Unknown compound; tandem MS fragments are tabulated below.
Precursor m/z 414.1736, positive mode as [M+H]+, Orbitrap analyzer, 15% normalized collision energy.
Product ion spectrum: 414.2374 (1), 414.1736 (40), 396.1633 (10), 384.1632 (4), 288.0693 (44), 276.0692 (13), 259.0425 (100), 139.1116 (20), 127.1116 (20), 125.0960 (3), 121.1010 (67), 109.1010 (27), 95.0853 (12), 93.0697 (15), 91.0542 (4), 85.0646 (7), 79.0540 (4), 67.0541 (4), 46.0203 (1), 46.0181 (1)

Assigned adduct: [M+H]+. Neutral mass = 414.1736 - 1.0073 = 413.1663 Da.
Entry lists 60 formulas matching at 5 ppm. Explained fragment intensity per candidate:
C21H21F2N5O2 0.0 ppm, 99%
C17H26F3NO7 +0.5 ppm, 99%
C23H27NO4S +0.6 ppm, 99%
C15H23N7O7 +1.0 ppm, 99%
C16H27N7O2S2 -1.1 ppm, 99%
Explained-intensity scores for C23H27NO4S and C15H23N7O7 are indistinguishable; the molecular formula is C23H27NO4S (+0.6 ppm, RDBE 11).
Diagnostic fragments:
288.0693 C15H14NO3S+, loss of C8H14O
259.0425 C14H11O3S+, loss of C9H17NO
139.1116 C9H15O+, loss of C14H13NO3S
127.1116 C8H15O+, loss of C15H13NO3S
121.1010 C9H13+, loss of C14H15NO4S
109.1010 C8H13+, loss of C15H15NO4S
93.0697 C7H9+, loss of C16H19NO4S
Fragments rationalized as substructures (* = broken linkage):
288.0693 *CNC(=O)c1cccc(S(=O)(=O)Cc2ccccc2)c1
259.0425 *C(=O)c1cccc(S(=O)(=O)Cc2ccccc2)c1
139.1116 *CC1(C)CCOC1C1CC1
127.1116 *C1(C)CCOC1C1CC1
These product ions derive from C(NC(=O)c1cccc(S(=O)(=O)Cc2ccccc2)c1)C1(C)CCOC1C1CC1, molecular formula C23H27NO4S.
Isomers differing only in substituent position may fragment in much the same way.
